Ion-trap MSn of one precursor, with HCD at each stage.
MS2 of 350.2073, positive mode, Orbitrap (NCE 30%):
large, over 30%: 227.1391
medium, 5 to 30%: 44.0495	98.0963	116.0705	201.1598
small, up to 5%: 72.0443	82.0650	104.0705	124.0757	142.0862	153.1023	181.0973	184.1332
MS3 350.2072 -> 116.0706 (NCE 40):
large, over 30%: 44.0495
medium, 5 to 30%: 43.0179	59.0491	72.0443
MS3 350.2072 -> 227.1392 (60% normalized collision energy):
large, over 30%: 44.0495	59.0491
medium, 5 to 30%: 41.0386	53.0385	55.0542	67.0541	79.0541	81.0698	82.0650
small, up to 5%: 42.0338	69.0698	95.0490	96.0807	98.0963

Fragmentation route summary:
C18H28N3O4+ -(C13H18N2O2)-> C5H10NO2+
C18H28N3O4+ -(C7H9NO)-> C11H19N2O3+
Q: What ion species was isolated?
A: [M+H]+
Q: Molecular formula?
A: C18H27N3O4
Q: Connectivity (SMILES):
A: c1(OC)ccccc1NC(=O)N1CCC(CNC(=O)COCC)CC1
